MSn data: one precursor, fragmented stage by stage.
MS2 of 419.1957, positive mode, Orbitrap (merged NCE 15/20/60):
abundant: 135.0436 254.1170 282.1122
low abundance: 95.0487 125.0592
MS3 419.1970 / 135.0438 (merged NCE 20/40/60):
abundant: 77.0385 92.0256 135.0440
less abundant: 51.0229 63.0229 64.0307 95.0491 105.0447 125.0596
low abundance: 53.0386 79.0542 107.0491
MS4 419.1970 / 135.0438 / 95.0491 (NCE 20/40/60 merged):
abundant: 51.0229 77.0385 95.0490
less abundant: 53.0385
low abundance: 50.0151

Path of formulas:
C25H27N2O4+, minus C17H20N2O2 gives C8H7O2+, minus C2O gives C6H7O+
{"adduct": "[M+H]+", "formula": "C25H26N2O4", "smiles": "CCOc1ccc(NC(=O)C(Cc2ccccc2)NC(=O)c2ccc(OC)cc2)cc1"}
